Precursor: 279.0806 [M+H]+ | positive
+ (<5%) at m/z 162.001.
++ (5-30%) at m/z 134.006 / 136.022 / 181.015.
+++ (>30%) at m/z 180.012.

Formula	C13H14N2O3S
Fragments	180.012 C8H6NO2S+; 162.001 C8H4NOS+; 136.022 C7H6NS+; 134.006 C7H4NS+
Smiles	O(CC(=O)NC(C)C)C(=O)c1cnc2ccsc2c1
Instrument	Bruker timsTOF Pro 2
Collision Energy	40 eV
Ccs	169.1
